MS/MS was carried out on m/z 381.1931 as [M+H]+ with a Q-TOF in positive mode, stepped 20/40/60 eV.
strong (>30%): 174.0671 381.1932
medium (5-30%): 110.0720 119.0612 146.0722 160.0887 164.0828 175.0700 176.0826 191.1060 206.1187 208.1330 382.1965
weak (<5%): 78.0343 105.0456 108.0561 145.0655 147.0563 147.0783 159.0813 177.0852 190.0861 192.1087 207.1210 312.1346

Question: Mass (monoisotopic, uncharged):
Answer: 380.1848
Question: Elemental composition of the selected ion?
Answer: C21H25N4O3+
Question: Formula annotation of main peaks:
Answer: 206.1187 C12H16NO2+, 176.0826 C9H10N3O+, 174.0671 C9H8N3O+
Question: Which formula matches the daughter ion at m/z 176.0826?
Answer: C9H10N3O+
Question: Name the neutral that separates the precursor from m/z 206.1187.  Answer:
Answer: C9H9N3O
Question: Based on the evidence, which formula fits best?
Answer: C21H24N4O3
Question: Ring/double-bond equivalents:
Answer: 12
Question: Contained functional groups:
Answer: amide, methoxy, benzene ring, pyrrolidine, pyrazole, pyrimidine
Question: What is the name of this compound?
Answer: 2-(3,4-dimethoxyphenyl)-1-{2,7-dimethylpyrazolo[1,5-a]pyrimidine-6-carbonyl}pyrrolidine
Question: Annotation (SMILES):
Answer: COc1ccc(C2CCCN2C(=O)c2cnc3cc(C)nn3c2C)cc1OC
